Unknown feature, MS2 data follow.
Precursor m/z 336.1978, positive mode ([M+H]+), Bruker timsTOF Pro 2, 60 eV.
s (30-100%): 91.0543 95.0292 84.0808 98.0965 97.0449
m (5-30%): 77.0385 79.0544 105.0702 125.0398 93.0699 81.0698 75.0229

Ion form [M+H]+; neutral M computed as 336.1978 - 1.0073 = 335.1905.
Of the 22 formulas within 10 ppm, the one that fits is C19H26FNO3 (+2.5 ppm, RDBE 7).
Taking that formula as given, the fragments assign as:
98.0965 C6H12N+, loss of C13H15FO3
97.0449 C6H6F+, loss of C13H21NO3
95.0292 C6H4F+, loss of C13H23NO3
91.0543 C7H7+, loss of C12H20FNO3
84.0808 C5H10N+, loss of C14H17FO3
79.0544 C6H7+, loss of C13H20FNO3
77.0385 C6H5+, loss of C13H22FNO3; phenyl
Product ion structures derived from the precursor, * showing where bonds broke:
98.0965 *C1CCCCN(*)C1
97.0449 *c1cccc(F)c1
95.0292 *c1cccc(F)c1
79.0544 *c1cccc(*)c1
The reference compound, O=C(COc1cccc(F)c1)N1CCCCC(C2CCOCC2)C1, has the formula C19H26FNO3.
Note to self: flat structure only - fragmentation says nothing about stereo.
